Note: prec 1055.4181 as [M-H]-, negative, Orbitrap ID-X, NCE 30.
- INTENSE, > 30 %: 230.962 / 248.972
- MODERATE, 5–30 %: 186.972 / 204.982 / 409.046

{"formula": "C52H74Cl2O18", "smiles": "CCc1c(Cl)c(O)c(Cl)c(O)c1C(=O)OC1C(C)OC(OCC2=CC=CCC(O)C(C)=CC(CC)C(OC3OC(C)(C)C(OC(=O)C(C)C)C(O)C3O)C(C)=CC(C)=CCC(C(C)O)OC2=O)C(OC)C1O", "name": "Fidaxomicin"}
